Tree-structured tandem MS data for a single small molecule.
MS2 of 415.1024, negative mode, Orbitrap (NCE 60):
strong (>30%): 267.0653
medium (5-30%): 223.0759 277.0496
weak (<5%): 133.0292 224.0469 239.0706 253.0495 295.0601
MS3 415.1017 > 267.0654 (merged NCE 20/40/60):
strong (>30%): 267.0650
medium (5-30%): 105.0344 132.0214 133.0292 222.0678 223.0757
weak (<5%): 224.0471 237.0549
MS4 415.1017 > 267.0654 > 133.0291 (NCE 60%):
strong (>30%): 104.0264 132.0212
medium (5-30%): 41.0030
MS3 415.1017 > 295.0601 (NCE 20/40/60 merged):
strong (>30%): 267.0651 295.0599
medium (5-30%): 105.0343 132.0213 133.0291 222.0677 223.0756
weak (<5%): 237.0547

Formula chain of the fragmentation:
C21H19O9- -(C5H8O5)-> C16H11O4- -(C8H6O2)-> C8H5O2-
C21H19O9- -(C4H8O4)-> C17H11O5-
{"adduct": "[M-H]-", "formula": "C21H20O9", "class": "Isoflavonoid C-glycosides", "np_class": "Shikimates and Phenylpropanoids / Isoflavonoids", "name": "Puerarin", "smiles": "O=c1c(-c2ccc(O)cc2)coc2c(C3OC(CO)C(O)C(O)C3O)c(O)ccc12"}
